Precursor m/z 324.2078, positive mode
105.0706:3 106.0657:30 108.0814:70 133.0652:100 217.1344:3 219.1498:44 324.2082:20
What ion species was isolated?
[M+H]+
Formulas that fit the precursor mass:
C20H25N3O (+2.4 ppm), C19H30ClNO (-3.3 ppm), C12H29N5O3S (+4.4 ppm), C14H30ClN3O3 (+9.1 ppm); 16 CHNOPSFCl formulas within 10 ppm
Elemental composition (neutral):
C20H25N3O
Can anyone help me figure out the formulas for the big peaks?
219.1498 C13H19N2O+; 133.0652 C9H9O+; 108.0814 C7H10N+; 106.0657 C7H8N+
What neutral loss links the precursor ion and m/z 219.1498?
C7H7N
Functional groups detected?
amide; tertiary amine; benzene ring; pyridine; piperazine
Putative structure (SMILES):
Cc1ccc(C(=O)N2CCN(C(C)c3cccnc3)CC2)cc1C
Known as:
1-(3,4-dimethylbenzoyl)-4-[1-(pyridin-3-yl)ethyl]piperazine
Instrument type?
Bruker timsTOF Pro 2
CE:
20 eV
Collision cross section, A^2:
186.6
